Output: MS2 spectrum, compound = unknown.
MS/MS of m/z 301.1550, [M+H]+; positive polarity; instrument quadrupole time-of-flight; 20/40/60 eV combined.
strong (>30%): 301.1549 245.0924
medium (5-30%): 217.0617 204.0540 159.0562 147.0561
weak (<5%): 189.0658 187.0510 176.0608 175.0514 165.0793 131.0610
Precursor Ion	C17H21N2O3+
Neutral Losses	C4H8 (butene) to 245.0924
Formula	C17H20N2O3
Rdbe	9
Smiles	CC(C)Cn1nc(-c2ccc3c(c2)OCCCO3)ccc1=O
